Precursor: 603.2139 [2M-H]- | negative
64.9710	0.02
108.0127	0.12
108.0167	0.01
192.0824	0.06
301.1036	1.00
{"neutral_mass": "302.1100", "formula": "C13H19FN2O3S", "fragments": "108.0127 C2H6NO2S-", "smiles": "CCNS(=O)(=O)C1CCN(Cc2cc(O)cc(F)c2)C1", "instrument": "Bruker timsTOF Pro 2", "collision_energy": "stepped 20/40/60 eV", "ccs": "229.7"}
